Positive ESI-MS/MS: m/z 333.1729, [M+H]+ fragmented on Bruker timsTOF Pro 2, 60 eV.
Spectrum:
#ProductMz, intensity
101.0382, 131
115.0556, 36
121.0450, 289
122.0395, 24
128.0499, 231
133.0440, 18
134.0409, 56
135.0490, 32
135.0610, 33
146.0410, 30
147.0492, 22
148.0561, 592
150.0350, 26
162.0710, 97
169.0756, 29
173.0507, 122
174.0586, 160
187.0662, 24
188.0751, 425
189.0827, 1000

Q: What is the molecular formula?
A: C17H21FN4O2
Q: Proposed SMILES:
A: Cn1ccnc1C(NC(=O)N1CCC(O)CC1)c1cccc(F)c1
